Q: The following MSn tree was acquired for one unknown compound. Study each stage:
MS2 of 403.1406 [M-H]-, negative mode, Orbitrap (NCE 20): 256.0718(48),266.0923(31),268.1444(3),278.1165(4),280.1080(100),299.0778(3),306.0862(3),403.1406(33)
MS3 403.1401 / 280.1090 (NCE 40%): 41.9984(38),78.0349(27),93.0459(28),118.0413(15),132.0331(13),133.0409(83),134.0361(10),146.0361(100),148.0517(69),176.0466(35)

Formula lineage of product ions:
C22H19N4O4-, minus C6H5NO2 gives C16H14N3O2-
{"formula": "C22H20N4O4", "smiles": "O=C(Cn1c(=O)n(CCc2ccccc2)c(=O)c2ncccc21)NCc1ccco1"}
